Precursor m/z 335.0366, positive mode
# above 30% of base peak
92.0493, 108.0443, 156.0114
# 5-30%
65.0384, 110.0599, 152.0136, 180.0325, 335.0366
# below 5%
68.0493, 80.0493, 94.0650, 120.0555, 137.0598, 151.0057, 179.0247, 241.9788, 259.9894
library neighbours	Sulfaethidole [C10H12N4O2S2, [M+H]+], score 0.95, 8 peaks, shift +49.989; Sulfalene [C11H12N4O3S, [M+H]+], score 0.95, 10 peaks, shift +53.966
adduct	[M+H]+
formula	C14H11ClN4O2S
precursor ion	C14H12ClN4O2S+
fragments	180.0325 C8H7ClN3+, 156.0114 C6H6NO2S+, 92.0493 C6H6N+
class	Benzenoids > Benzene and substituted derivatives > Benzenesulfonamides
smiles	Nc1ccc(S(=O)(=O)Nc2cnc3c(Cl)cccc3n2)cc1
name	Chlorsulfaquinoxaline
instrument	Orbitrap ID-X
collision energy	merged NCE 20/30/60
